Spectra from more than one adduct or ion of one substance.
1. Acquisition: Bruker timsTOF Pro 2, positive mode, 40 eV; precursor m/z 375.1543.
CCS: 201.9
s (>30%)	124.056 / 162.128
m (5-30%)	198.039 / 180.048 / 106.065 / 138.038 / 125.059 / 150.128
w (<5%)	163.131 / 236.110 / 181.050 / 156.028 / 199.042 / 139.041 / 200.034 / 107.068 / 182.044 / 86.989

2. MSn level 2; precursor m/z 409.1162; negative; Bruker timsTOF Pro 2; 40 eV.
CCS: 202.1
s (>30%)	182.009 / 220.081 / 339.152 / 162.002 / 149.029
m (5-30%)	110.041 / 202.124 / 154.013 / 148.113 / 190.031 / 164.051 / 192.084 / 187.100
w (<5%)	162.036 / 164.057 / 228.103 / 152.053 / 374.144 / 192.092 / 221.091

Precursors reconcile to 374.1470 from 375.1543 as [M+H]+; 374.1468 from 409.1162 as [M+Cl]-.
Give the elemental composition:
C20H23FN2O2S
Which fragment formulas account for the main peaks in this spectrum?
from the [M+Cl]- precursor, 182.009 C8H5FNOS-; 162.002 C8H4NOS-; 154.013 C7H5FNS-; 148.113 C10H14N-; 110.041 C6H5FN-
Top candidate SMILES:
CC(C)(C)c1ccc(NC(=O)CSCC(=O)Nc2ccc(F)cc2)cc1
